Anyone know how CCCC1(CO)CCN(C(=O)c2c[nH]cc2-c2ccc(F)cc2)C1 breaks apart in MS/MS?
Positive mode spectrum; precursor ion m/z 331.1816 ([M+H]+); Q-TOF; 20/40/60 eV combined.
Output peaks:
strong, above 30% of base peak: 133.0452 144.1387 188.0511 331.1821
medium, 5-30%: 126.1282 160.0562 170.1179
weak, below 5%: 109.1015 140.0499
